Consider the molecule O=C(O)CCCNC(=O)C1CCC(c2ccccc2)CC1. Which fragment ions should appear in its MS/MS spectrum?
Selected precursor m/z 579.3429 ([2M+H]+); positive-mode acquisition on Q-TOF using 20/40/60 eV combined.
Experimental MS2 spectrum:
86.0605 ... 23 (C4H8NO+); 91.0549 ... 17 (C7H7+); 104.0706 ... 12 (C4H10NO2+); 159.1178 ... 27 (C12H15+); 290.1747 ... 100 (C17H24NO3+).
